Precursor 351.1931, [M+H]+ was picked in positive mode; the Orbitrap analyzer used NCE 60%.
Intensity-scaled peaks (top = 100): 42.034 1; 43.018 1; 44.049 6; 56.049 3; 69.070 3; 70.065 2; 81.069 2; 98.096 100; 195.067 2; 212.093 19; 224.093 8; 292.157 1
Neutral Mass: 350.1855
Precursor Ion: C19H23N6O+
Formula: C19H22N6O
Rdbe: 12
Smiles: CC(=O)N1CCC(CNc2ncnc3c2ncn3-c2ccccc2)CC1
